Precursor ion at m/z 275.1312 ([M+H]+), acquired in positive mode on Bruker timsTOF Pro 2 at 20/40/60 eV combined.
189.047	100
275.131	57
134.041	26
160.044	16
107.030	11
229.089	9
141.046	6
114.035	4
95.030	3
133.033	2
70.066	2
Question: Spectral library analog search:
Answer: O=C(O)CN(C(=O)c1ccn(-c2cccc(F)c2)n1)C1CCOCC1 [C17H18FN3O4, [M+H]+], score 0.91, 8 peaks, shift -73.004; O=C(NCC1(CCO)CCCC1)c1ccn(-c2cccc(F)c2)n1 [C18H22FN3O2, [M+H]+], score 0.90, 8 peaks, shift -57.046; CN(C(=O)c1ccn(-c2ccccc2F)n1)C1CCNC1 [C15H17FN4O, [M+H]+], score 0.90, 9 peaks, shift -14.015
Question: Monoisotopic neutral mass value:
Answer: 274.1230
Question: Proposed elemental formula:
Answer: C14H15FN4O
Question: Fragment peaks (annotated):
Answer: 229.089 C12H10FN4+; 189.047 C10H6FN2O+; 160.044 C9H5FN2+; 95.030 C6H4F+
Question: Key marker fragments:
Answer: 70.066 = pyrrolinium (proline/pyrrolidine immonium)
Question: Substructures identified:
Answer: amide; primary amine; benzene ring; pyrrolidine; pyrazole; aryl fluoride
Question: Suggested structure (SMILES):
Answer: NC1CCN(C(=O)c2ccn(-c3cccc(F)c3)n2)C1
